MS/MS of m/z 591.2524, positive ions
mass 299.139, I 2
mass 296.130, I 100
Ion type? [2M+H]+. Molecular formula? C15H18FNO4. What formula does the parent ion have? C30H37F2N2O8+. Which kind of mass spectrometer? Bruker timsTOF Pro 2. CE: 20 eV. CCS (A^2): 228.1.
